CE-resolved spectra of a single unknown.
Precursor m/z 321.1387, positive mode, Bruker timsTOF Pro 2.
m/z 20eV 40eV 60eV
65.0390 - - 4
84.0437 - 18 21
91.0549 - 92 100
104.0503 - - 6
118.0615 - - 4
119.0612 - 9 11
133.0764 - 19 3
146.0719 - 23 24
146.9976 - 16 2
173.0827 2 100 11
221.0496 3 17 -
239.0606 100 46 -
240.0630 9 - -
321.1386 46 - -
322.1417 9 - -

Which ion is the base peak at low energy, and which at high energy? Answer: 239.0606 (C9H11N4O2S+) and 91.0549 (C7H7+), respectively.
Adduct: [M+H]+
Fragments: 239.0606 C9H11N4O2S+, 221.0496 C9H9N4OS+, 146.9976 C2H3N4O2S+, 146.0719 C8H8N3+, 133.0764 C8H9N2+, 119.0612 C7H7N2+, 91.0549 C7H7+
Formula: C15H20N4O2S
Smiles: Cc1cccc(S(=O)(=O)Nc2ncn(C3CCCCC3)n2)c1
Name: N-(1-cyclohexyl-1H-1,2,4-triazol-3-yl)-3-methylbenzene-1-sulfonamide
